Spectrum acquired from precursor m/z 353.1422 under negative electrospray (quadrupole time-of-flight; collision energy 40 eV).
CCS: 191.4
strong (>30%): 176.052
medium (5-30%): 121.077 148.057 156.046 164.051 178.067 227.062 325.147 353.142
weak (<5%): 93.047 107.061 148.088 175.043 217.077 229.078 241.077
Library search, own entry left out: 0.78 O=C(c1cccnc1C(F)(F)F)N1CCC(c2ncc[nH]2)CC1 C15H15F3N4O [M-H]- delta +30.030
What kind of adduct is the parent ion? [M-H]-
Which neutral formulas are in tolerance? C19H19FN4O2 (+0.8 ppm), C21H23ClN2O (-1.2 ppm), C13H25Cl2FN6 (-2.0 ppm), C13H23F5O5 (+8.2 ppm); 65 CHNOPSFCl formulas within 10 ppm
What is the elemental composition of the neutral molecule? C19H19FN4O2
Which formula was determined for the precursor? C19H18FN4O2-
Deduced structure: Cc1cc(F)c2nc(O)cc(C(=O)N3CCC(c4ccn[nH]4)CC3)c2c1
